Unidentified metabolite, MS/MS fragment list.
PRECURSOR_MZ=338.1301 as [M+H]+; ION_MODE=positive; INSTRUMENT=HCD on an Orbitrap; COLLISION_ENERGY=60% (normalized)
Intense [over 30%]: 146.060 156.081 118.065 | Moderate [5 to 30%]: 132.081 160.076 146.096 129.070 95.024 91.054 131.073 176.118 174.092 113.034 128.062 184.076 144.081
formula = C19H16FN3O2
smiles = O=C1Cc2cc(CCCc3nc(-c4ccc(F)cc4)no3)ccc2N1
